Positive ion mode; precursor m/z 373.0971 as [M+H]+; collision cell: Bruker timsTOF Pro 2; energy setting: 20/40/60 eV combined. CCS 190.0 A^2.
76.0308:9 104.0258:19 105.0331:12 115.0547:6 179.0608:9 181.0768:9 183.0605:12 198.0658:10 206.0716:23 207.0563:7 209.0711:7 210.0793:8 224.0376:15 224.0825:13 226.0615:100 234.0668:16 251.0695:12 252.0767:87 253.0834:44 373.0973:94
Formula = C17H16N4O4S
Precursor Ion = C17H17N4O4S+
Groups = amide, sulfonamide, benzene ring, imidazole
Smiles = O=C(Nc1ccc2[nH]c(=O)[nH]c2c1)c1cccc(S(=O)(=O)NC2CC2)c1
Name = 3-(cyclopropylsulfamoyl)-N-(2-oxo-2,3-dihydro-1H-1,3-benzodiazol-5-yl)benzamide
